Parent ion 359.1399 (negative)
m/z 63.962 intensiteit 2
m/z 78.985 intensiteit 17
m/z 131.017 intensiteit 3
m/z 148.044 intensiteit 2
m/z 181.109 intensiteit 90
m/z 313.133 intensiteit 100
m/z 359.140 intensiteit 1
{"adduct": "[M+HCOO]-", "formula": "C13H22N4O3S", "fragments": "313.133 C13H21N4O3S-, 181.109 C8H13N4O-, 78.985 CH3O2S-", "name": "1-(3-methyl-1,1-dioxo-1lambda6-thiolan-3-yl)-3-[1-methyl-3-(propan-2-yl)-1H-pyrazol-4-yl]urea", "smiles": "CC(C)c1nn(C)cc1NC(=O)NC1(C)CCS(=O)(=O)C1", "instrument": "Bruker timsTOF Pro 2", "collision_energy": "stepped 20/40/60 eV", "ccs": "200.8"}
